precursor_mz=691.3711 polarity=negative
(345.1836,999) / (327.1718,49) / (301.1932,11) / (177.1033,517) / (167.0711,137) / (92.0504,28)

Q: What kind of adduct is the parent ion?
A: [2M-H]-
Q: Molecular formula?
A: C19H26N2O4
Q: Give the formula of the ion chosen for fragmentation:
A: C38H51N4O8-
Q: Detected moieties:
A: carboxylic acid; amide; benzene ring
Q: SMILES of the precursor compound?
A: CC(C)NC(=O)c1ccc(NC(=O)CC2(C(=O)O)CCCCC2)cc1
Q: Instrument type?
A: Bruker timsTOF Pro 2
Q: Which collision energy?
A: stepped 20/40/60 eV
Q: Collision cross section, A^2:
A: 260.1
